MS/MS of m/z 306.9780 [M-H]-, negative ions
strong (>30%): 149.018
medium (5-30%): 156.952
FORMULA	C13H9ClN2OS2
SMILES	O=C(Cc1ccc(Cl)s1)Nc1nc2ccccc2s1
INSTRUMENT	Orbitrap ID-X
COLLISION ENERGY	NCE 30%
